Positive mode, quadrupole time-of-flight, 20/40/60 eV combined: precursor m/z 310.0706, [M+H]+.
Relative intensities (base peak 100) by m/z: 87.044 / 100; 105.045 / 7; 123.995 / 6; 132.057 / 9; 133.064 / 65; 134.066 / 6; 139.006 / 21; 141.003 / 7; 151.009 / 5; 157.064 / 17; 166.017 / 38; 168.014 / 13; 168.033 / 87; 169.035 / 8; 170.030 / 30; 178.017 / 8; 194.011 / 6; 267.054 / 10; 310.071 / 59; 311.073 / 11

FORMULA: C12H12ClN5O3
SMILES: O=C(Nc1cc(-n2cnnn2)ccc1Cl)C1COCCO1
NAME: N-[2-chloro-5-(1H-1,2,3,4-tetrazol-1-yl)phenyl]-1,4-dioxane-2-carboxamide
